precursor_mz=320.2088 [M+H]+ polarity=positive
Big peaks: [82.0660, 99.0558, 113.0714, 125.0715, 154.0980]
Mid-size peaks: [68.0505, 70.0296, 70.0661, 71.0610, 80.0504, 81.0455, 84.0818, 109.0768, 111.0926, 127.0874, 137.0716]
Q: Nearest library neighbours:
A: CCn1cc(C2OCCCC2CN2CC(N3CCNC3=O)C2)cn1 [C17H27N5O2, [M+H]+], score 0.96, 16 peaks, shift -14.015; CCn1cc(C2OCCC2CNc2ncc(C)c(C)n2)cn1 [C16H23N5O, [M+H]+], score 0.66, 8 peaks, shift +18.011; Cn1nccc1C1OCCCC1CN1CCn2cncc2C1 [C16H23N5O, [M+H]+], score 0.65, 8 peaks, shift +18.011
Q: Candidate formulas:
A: C16H25N5O2 (+2.2 ppm), C11H25F4N5O (+6.3 ppm), C15H29NO6 (+6.4 ppm); 12 CHNOPSFCl formulas within 10 ppm
Q: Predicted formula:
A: C16H25N5O2
Q: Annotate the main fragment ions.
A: 125.0715 C6H9N2O+, 113.0714 C5H9N2O+, 99.0558 C4H7N2O+
Q: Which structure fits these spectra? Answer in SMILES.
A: CCn1cc(C2OCCC2CN2CC(N3CCNC3=O)C2)cn1
Q: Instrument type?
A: Bruker timsTOF Pro 2
Q: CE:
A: 60 eV
Q: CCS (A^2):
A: 177.1
